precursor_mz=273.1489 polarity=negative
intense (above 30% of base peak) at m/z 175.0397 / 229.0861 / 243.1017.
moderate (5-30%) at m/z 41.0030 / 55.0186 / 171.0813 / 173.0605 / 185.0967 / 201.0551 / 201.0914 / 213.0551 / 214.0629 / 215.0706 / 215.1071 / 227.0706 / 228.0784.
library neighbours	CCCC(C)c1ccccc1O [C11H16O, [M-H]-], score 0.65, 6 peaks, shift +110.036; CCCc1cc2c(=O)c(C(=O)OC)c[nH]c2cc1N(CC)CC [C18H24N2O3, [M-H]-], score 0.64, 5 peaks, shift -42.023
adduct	[M-H]-
formula	C17H22O3
class	Organooxygen compounds / Carbonyl compounds
smiles	CCC(C)C=C(C)C=Cc1cc(O)c(C)c(O)c1C=O
instrument	Orbitrap ID-X
collision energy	60% (normalized)
